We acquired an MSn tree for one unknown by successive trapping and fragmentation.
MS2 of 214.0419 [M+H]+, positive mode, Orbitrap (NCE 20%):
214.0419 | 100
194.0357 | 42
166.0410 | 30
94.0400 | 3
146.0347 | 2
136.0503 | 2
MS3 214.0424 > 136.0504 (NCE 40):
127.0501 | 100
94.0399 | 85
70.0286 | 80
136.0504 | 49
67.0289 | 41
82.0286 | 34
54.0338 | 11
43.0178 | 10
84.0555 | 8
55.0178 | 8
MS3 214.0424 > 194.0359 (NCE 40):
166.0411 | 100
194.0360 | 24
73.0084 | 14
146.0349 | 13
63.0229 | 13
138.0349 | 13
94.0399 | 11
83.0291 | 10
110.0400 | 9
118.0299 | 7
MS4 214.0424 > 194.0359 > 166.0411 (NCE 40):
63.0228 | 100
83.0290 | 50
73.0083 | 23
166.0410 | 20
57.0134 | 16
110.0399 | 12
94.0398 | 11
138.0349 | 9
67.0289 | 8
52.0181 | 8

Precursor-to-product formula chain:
C8H6F2N3O2+ -(C2F2O)-> C6H6N3O+
C8H6F2N3O2+ -(FH)-> C8H5FN3O2+ -(CO)-> C7H5FN3O+
formula	C8H5F2N3O2
smiles	O=C(O)c1cnc2ccnn2c1C(F)F
